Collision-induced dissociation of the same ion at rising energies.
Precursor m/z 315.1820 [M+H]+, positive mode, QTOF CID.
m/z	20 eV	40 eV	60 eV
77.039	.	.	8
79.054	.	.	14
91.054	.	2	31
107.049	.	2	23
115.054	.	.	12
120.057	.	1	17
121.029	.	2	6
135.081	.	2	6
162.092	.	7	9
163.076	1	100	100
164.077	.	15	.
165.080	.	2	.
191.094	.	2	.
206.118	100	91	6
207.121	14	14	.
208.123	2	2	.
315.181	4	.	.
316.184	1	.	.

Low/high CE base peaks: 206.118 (C12H16NO2+) / 163.076 (C10H11O2+).
1. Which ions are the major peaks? 206.118 C12H16NO2+, 163.076 C10H11O2+, 120.057 C6H6N3+, 115.054 C9H7+, 91.054 C7H7+, 79.054 C6H7+
2. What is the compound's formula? C17H22N4O2
3. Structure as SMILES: CC(C)c1ccc(O)c(C(=O)NCCn2cnnc2C2CC2)c1
4. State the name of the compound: N-[2-(3-cyclopropyl-4H-1,2,4-triazol-4-yl)ethyl]-2-hydroxy-5-(propan-2-yl)benzamide
